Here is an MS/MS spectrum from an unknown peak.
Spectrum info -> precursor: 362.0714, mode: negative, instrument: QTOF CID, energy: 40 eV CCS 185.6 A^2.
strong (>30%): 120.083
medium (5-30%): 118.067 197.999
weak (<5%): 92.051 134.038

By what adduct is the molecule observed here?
[M-H]-
Major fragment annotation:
197.999 C8H6O4S-; 120.083 C8H10N-; 118.067 C8H8N-
Seeing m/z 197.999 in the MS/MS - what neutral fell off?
C9H10NO2
Which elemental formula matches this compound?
C17H17NO6S
IHD?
10
Annotated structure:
CCN(c1ccccc1)S(=O)(=O)c1cc2c(c(C(=O)O)c1)OCCO2
